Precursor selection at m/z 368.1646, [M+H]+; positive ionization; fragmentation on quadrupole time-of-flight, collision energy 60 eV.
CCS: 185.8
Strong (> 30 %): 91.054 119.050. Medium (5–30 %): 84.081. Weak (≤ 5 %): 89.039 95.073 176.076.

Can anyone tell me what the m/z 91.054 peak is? C7H7+. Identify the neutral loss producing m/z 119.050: C9H19N3O3S. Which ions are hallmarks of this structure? 84.081 = tetrahydropyridinium (piperidine type). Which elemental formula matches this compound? C17H25N3O4S. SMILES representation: CCS(=O)(=O)N1CCC(NC(=O)CNC(=O)c2ccc(C)cc2)CC1.
